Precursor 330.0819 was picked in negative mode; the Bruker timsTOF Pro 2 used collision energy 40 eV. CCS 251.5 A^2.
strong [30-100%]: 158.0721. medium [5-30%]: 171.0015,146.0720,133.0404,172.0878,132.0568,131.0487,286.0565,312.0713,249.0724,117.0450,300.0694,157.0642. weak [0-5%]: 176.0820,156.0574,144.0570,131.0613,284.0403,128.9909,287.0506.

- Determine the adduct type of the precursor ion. [M-H]-
- Possible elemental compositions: C9H17Cl2F2N7 (+0.4 ppm), C11H23Cl2N3O2S (+1.1 ppm), C17H15ClFN3O (+1.2 ppm), C16H20Cl2FNO (-4.3 ppm), C11H17ClF3N3O3 (-5.7 ppm); 63 CHNOPSFCl formulas within 10 ppm
- Determine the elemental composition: C17H15ClFN3O
- What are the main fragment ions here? 312.0713 C17H12ClFN3-, 286.0565 C15H10ClFN3-, 172.0878 C10H10N3-, 171.0015 C8H5ClFO-, 158.0721 C9H8N3-, 146.0720 C8H8N3-, 132.0568 C7H6N3-, 131.0487 C9H7O-
- Candidate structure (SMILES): Fc1ccc(C2CN(c3nc4ccccc4[nH]3)CCO2)cc1Cl
